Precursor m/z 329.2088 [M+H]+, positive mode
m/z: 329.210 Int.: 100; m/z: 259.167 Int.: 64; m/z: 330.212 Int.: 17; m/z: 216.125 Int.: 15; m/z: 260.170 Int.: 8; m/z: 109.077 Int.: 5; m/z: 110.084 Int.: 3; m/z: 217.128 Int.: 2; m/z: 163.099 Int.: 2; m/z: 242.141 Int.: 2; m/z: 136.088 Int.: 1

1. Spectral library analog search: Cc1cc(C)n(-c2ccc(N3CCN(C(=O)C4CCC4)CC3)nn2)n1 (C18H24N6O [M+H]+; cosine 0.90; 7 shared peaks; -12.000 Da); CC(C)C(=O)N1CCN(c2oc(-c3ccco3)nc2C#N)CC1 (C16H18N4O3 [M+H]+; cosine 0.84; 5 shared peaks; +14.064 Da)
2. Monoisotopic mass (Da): 328.2012
3. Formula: C17H24N6O
4. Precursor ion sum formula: C17H25N6O+
5. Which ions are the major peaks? 259.167 C13H19N6+; 216.125 C11H14N5+; 110.084 C6H10N2+; 109.077 C6H9N2+
6. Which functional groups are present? amide; piperazine; pyrazole
7. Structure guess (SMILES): Cc1cc(C)n(-c2cncc(N3CCN(C(=O)C(C)C)CC3)n2)n1
8. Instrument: Bruker timsTOF Pro 2
9. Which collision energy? stepped 20/40/60 eV
10. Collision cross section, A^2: 172.6
